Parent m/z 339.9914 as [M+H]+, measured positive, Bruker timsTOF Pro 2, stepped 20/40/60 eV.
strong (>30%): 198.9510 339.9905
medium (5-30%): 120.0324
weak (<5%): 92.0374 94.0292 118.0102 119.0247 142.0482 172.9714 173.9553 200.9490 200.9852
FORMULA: C10H9BrF3N3O2
GROUPS: alcohol; urea; pyridine; trifluoromethyl; aryl bromide
SMILES: O=C(Nc1ccncc1Br)N1CC(O)(C(F)(F)F)C1
